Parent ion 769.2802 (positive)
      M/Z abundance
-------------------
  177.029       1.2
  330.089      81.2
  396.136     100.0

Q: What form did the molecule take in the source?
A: [2M+Na]+
Q: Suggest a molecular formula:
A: C19H23N3O3S
Q: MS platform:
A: Bruker timsTOF Pro 2
Q: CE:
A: 20/40/60 eV combined
Q: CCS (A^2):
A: 271.1
